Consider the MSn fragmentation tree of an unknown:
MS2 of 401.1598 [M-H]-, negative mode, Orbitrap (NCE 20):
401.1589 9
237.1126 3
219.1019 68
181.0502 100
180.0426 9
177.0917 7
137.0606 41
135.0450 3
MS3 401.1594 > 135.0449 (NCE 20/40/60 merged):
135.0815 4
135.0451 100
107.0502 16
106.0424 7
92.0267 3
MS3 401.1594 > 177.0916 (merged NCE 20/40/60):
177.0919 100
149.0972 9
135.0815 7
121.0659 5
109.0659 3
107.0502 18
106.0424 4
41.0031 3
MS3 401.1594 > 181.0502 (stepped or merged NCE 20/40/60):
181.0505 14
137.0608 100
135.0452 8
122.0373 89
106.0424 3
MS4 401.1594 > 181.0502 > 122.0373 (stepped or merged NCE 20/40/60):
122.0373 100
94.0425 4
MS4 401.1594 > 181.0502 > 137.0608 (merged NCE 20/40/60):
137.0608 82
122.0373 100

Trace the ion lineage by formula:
C22H25O7- -(C14H18O5)-> C8H7O2-
C22H25O7- -(C11H12O5)-> C11H13O2-
C22H25O7- -(C13H16O3)-> C9H9O4- -(C2H3O2)-> C7H6O2-
C22H25O7- -(C13H16O3)-> C9H9O4- -(CO2)-> C8H9O2-
1. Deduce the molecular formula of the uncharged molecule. C22H26O7
2. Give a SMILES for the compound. CCCC1=CC2=C(CO1)C(=O)C(C)(O)C(OC(=O)c1c(C)cc(OC)cc1O)C2
